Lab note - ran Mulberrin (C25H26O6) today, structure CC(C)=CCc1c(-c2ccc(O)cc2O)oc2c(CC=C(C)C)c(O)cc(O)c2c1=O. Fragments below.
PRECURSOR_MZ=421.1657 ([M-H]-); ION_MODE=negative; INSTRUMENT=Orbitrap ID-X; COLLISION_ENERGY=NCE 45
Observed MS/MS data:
109.029 29 C6H5O2-
121.029 7
124.016 4
149.097 4
193.087 19
219.066 15
227.071 6 C14H11O3-
230.058 4
243.066 5 C14H11O4-
244.074 5 C14H12O4-
256.073 4 C15H12O4-
283.024 11 C15H7O6-
297.039 17 C16H9O6-
299.128 100 C18H19O4-
309.039 54 C17H9O6-
311.128 6 C19H19O4-
